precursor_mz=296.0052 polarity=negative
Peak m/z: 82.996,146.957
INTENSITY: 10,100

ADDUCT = [M-H]-
NEUTRAL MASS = 297.0129
FORMULA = C12H11NO4S2
SMILES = O=C(O)C(NS(=O)(=O)c1cccs1)c1ccccc1
NAME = phenyl[(thien-2-ylsulfonyl)amino]acetic acid
INSTRUMENT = Orbitrap ID-X
COLLISION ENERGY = 15% (normalized)
